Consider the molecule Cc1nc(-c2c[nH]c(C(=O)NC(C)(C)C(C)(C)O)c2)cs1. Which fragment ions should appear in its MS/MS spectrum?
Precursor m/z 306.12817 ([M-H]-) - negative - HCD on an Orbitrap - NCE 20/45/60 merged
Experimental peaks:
Tall (over 30%) at m/z 306.12827 [C15H20N3O2S-]	163.03299 [C8H7N2S-]	122.00661.
Medium (5 to 30%) at m/z 290.09645 [C14H16N3O2S-]	248.08562 [C12H14N3OS-]	206.03832 [C9H8N3OS-]	41.99813 [CNO-].
Short (up to 5%) at m/z 207.05928.
